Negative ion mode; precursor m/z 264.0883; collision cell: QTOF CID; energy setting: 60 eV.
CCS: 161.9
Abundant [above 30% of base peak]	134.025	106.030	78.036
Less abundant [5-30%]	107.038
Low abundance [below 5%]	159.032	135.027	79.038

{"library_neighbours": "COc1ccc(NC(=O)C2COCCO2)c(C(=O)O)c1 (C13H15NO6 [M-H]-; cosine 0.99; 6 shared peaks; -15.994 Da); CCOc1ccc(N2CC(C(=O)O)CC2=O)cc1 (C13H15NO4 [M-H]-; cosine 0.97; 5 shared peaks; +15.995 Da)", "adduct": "[M-H]-", "formula": "C13H15NO5", "precursor_ion": "C13H14NO5-", "fragments": "134.025 C7H4NO2-; 107.038 C6H5NO-; 106.030 C6H4NO-; 78.036 C5H4N-", "groups": "carboxylic acid; amide; methoxy; benzene ring", "name": "5-methoxy-2-[(2S)-oxolane-2-amido]benzoic acid", "smiles": "c1(OC)ccc(NC(=O)C2CCCO2)c(C(=O)O)c1"}
